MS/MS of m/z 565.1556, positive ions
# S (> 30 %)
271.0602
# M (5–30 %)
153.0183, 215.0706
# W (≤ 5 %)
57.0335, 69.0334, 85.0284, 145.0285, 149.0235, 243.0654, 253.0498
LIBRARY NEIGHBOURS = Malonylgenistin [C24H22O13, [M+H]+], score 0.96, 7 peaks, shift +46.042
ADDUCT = [M+H]+
CANDIDATE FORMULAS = C26H28O14 (+0.7 ppm), C39H20N2O3 (+1.7 ppm), C31H21F5N2O3 (+1.9 ppm), C39H23ClF2 (+4.8 ppm); 380 CHNOPSFCl formulas within 5 ppm
FORMULA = C26H28O14
FRAGMENTS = 271.0602 C15H11O5+; 243.0654 C14H11O4+; 153.0183 C7H5O4+; 149.0235 C8H5O3+
DIAGNOSTIC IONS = 153.0183 = flavonoid A-ring RDA ion (1,3A+)
SMILES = O=c1c(-c2ccc(O)cc2)coc2cc(OC3OC(COC4OCC(O)(CO)C4O)C(O)C(O)C3O)cc(O)c12
NAME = Ambocin
MAIN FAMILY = Fabaceae
INSTRUMENT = Orbitrap ID-X
COLLISION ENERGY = 60% (normalized)
